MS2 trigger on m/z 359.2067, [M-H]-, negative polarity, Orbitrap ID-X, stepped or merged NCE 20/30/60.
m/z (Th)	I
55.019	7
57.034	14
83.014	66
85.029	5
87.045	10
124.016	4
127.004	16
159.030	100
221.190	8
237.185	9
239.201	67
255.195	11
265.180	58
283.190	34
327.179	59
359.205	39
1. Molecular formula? C18H32O7
2. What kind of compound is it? Tricarboxylic acids and derivatives
3. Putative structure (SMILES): CCCCCCCCCCC(C(=O)O)C(O)(CCC(=O)OC)C(=O)O
